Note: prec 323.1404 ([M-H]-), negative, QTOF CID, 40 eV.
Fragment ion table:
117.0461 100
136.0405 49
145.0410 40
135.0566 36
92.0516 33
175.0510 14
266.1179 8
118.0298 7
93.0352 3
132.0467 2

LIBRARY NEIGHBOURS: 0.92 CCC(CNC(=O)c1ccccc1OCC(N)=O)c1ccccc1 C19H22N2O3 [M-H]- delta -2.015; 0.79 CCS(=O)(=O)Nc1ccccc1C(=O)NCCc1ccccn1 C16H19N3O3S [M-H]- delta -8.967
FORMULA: C19H20N2O3
FRAGMENTS: 266.1179 C17H16NO2-, 175.0510 C9H7N2O2-, 145.0410 C8H5N2O-, 136.0405 C7H6NO2-, 92.0516 C6H6N-
SMILES: NC(=O)COc1ccccc1C(=O)NC1CCc2ccccc2C1
